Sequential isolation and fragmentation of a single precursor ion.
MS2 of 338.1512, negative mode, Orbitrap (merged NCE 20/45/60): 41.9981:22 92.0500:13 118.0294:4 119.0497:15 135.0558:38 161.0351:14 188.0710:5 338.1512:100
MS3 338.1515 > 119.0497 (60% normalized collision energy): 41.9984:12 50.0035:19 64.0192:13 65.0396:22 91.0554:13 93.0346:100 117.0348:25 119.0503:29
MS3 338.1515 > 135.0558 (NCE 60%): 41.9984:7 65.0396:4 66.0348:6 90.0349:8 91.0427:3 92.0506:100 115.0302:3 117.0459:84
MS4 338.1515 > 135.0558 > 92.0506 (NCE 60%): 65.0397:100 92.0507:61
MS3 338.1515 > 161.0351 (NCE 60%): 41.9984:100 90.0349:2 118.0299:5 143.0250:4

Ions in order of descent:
C19H20N3O3- -(C11H13N3O2)-> C8H7O-
C19H20N3O3- -(C12H13NO2)-> C7H7N2O- -(CHNO)-> C6H6N-
C19H20N3O3- -(C11H15NO)-> C8H5N2O2-
{"adduct": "[M-H]-", "formula": "C19H21N3O3", "smiles": "COc1ccc(C2CCN(C(=O)Nc3ccc(C(N)=O)cc3)C2)cc1"}
